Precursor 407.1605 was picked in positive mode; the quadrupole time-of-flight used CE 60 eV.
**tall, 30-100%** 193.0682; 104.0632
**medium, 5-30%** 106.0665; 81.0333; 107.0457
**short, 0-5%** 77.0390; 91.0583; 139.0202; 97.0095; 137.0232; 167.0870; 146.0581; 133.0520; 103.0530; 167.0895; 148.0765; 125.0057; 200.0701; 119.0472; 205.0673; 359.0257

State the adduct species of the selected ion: [M+H]+. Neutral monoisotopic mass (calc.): 406.1529. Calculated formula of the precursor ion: C23H23N2O5+. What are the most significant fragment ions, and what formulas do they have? 106.0665 C7H8N+; 104.0632 C8H8+; 81.0333 C5H5O+. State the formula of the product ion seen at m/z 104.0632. C8H8+. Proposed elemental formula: C23H22N2O5. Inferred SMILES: CC1Oc2ccccc2N(CC(=O)N(Cc2ccc(O)cc2)Cc2ccco2)C1=O.
